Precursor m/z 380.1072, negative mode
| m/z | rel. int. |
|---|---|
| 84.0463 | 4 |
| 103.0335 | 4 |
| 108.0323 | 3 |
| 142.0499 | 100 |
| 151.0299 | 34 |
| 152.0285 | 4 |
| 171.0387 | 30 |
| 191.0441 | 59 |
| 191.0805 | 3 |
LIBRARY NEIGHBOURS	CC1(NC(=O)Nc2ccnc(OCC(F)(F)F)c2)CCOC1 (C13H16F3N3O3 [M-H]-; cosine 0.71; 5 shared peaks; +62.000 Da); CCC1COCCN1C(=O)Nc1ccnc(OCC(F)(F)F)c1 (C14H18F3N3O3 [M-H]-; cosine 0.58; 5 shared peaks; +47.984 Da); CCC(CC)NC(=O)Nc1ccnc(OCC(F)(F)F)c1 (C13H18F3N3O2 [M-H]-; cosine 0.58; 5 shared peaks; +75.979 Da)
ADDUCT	[M+HCOO]-
NEUTRAL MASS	335.1093
FORMULA	C13H16F3N3O4
PRECURSOR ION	C14H17F3N3O6-
FRAGMENTS	191.0441 C7H6F3N2O-, 142.0499 C6H8NO3-, 84.0463 C4H6NO-
GROUPS	alcohol, urea, pyridine, trifluoromethyl
SMILES	O=C(Nc1cccn(CC(F)(F)F)c1=O)NC1(CO)CCOC1
INSTRUMENT	Bruker timsTOF Pro 2
COLLISION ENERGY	40 eV
CCS	243.3
